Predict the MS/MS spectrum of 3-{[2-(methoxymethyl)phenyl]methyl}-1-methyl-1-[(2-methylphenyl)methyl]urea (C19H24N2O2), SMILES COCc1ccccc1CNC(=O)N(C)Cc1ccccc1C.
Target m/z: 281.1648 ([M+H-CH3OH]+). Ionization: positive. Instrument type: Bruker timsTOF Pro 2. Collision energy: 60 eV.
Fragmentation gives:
77.039:53 79.054:36 91.055:2 103.055:26 105.070:100 118.065:5
CCS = 163.1
